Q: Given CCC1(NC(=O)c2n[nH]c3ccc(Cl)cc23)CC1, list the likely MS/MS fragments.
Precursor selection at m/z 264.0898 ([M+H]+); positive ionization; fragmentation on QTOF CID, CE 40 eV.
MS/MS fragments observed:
S (30-100%): 123.995, 179.002 | M (5-30%): 86.097, 123.000, 151.007 | W (0-5%): 116.038
CCS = 160.1
